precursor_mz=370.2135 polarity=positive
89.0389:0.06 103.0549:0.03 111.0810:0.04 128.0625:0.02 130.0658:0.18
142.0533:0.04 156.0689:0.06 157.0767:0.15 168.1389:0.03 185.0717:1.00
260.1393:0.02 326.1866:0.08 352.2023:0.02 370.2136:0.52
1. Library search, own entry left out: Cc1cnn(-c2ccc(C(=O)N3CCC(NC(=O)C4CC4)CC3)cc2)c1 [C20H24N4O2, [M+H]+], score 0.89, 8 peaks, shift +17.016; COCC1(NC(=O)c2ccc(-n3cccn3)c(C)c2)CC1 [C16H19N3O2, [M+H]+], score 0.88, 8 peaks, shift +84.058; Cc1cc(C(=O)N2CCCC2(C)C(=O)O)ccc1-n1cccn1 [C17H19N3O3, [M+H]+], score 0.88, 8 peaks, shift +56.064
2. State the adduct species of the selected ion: [M+H]+
3. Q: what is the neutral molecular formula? C21H27N3O3
4. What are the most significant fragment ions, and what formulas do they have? 326.1866 C19H24N3O2+; 185.0717 C11H9N2O+; 157.0767 C10H9N2+; 156.0689 C10H8N2+; 142.0533 C9H6N2+; 130.0658 C9H8N+; 111.0810 C7H11O+; 89.0389 C7H5+
5. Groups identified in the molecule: amide, benzene ring, morpholine, pyrazole
6. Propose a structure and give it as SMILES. c1cc(-n2cccn2)c(C)cc1C(=O)N1CC(C)OC2(CCOC(C)C2)C1
7. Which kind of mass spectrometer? Bruker timsTOF Pro 2
8. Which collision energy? 20/40/60 eV combined
9. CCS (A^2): 196.0
